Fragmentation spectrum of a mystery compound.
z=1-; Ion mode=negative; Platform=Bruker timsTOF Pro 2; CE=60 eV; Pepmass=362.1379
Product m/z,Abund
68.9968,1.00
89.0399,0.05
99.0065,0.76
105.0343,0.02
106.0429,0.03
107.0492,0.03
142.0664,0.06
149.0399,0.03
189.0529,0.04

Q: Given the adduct [M-H]-, what is the neutral mass? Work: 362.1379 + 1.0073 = 363.1452 Da.
formula_candidates=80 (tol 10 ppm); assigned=C20H20F3NO2; error=+1.6 ppm; rdbe=10
Candidate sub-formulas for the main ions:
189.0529 C9H8F3O-, loss of C11H11NO
142.0664 C10H8N-, loss of C10H11F3O2
107.0492 C7H7O-, loss of C13H12F3NO
106.0429 C7H6O-, loss of C13H13F3NO
99.0065 C2H2F3O-, loss of C18H17NO
89.0399 C7H5-, loss of C13H14F3NO2
68.9968 CF3-, loss of C19H19NO2
Give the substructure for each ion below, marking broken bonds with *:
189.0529 *c1ccc(COCC(F)(F)F)cc1
107.0492 *OCc1ccc(*)cc1
106.0429 *OCc1ccc(*)cc1
99.0065 *OCC(F)(F)F
Best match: c1cc(C(=O)NC(c2ccccc2)C2CC2)ccc1COCC(F)(F)F [C20H20F3NO2]
